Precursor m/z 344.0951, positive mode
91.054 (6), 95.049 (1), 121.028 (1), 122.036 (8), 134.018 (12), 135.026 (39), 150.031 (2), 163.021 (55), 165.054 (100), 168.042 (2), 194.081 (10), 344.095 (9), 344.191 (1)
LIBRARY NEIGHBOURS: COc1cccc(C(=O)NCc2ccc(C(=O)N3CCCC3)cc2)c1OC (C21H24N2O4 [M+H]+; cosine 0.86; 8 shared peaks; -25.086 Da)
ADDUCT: [M+H]+
NEUTRAL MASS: 343.0878
FORMULA: C18H17NO4S
RDBE: 11
SMILES: COc1cccc(C(=O)NCc2cc(-c3ccoc3)cs2)c1OC
NAME: N-{[4-(furan-3-yl)thiophen-2-yl]methyl}-2,3-dimethoxybenzamide
INSTRUMENT: Orbitrap ID-X
COLLISION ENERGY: NCE 15/20/60 merged
